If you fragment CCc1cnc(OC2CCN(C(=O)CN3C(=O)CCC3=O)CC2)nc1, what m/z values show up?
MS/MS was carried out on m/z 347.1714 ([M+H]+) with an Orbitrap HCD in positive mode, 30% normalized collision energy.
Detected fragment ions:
# Tall
125.071	223.108	84.081	140.034
# Medium
67.054	112.039	169.061	157.061
